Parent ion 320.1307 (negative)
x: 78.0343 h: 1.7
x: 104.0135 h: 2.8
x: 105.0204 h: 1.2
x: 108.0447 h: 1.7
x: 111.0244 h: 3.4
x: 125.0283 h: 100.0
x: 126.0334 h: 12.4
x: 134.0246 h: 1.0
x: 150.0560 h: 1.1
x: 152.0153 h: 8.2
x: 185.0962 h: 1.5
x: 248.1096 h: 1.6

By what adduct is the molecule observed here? [M-H]-
Formula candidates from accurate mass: C17H20FNO4 (+1.1 ppm), C12H23F4NO2S (-1.8 ppm), C20H19NO3 (+4.6 ppm), C7H19ClF3N9 (-7.6 ppm), C14H20N5O2P (+7.8 ppm); 36 CHNOPSFCl formulas within 10 ppm
Which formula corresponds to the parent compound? C17H20FNO4
Predicted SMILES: C(=O)(CC1=CCCCC1)Nc1ccc(OC(C)C(=O)O)c(F)c1
Instrument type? Bruker timsTOF Pro 2
Collision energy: 60 eV
Collision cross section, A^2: 199.2
